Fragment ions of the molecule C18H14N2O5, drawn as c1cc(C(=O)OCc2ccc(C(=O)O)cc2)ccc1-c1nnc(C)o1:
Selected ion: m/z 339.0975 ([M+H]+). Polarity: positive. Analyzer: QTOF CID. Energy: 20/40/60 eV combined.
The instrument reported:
# intense (above 30% of base peak)
107.0498 [C7H7O+]	149.0243 [C8H5O3+]	187.0507 [C10H7N2O2+]	321.0885 [C18H13N2O4+]	339.0985 [C18H15N2O5+]
# moderate (5-30%)
135.0447 [C8H7O2+]	162.0555	283.0610
Ion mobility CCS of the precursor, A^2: 192.4
